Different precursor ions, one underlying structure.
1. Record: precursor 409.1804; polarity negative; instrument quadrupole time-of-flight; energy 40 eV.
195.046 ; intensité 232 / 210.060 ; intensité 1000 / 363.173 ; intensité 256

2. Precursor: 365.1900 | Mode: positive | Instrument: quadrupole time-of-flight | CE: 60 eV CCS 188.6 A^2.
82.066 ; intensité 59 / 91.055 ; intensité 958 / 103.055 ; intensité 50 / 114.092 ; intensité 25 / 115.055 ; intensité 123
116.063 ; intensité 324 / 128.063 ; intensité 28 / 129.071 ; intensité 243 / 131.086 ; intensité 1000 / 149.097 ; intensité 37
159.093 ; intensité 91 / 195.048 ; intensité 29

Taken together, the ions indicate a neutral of 364.1822 from 409.1804 as [M+HCOO]-; 364.1827 from 365.1900 as [M+H]+.
Q: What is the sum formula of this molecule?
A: C19H28N2O3S
Q: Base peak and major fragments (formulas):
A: from the [M+H]+ precursor, 131.086 C10H11+, 129.071 C10H9+, 116.063 C9H8+, 115.055 C9H7+, 91.055 C7H7+
Q: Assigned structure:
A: c1cc(S(=O)(=O)N2CCC(C(=O)NCCC)CC2)cc2c1CCCC2
